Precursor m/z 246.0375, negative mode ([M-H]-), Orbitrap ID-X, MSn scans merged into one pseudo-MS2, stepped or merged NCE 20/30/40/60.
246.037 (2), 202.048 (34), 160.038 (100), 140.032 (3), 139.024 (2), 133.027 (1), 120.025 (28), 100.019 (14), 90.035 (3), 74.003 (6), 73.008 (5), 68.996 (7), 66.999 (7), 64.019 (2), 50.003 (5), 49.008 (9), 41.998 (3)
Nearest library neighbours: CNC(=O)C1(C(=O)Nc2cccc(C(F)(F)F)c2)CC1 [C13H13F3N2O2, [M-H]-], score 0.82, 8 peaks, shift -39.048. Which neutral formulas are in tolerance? C8H5N7O3 (-2.5 ppm), C7H9N3O7 (+2.9 ppm), C10H8F3NO3 (-3.4 ppm), C8H8ClF2N5 (+4.6 ppm); 15 CHNOPSFCl formulas within 5 ppm. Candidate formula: C10H8F3NO3. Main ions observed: 202.048 C9H7F3NO-; 160.038 C7H5F3N-; 140.032 C7H4F2N-; 73.008 C6H-; 68.996 CF3-. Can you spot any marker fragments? 41.998 = cyanate. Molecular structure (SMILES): CC(=O)Nc1cc(C(=O)O)cc(C(F)(F)F)c1. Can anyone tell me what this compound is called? 3-acetamido-5-(trifluoromethyl)benzoic acid.
